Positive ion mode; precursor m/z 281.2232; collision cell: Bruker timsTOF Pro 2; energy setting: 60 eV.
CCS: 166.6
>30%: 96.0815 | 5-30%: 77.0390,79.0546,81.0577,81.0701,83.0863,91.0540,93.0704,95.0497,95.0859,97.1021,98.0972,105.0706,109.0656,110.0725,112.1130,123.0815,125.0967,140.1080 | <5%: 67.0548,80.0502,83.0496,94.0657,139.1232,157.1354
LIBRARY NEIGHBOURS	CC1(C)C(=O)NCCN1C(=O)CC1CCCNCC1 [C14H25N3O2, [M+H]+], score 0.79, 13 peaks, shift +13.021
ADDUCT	[M+H]+
FORMULA	C16H28N2O2
PRECURSOR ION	C16H29N2O2+
FRAGMENTS	140.1080 C8H14NO+, 98.0972 C6H12N+, 97.1021 C7H13+, 96.0815 C6H10N+, 95.0859 C7H11+
SMILES	CC1(C)C(C(=O)N2CCCC(CC(N)=O)CC2)C1(C)C
NAME	2-[1-(2,2,3,3-tetramethylcyclopropanecarbonyl)azepan-4-yl]acetamide
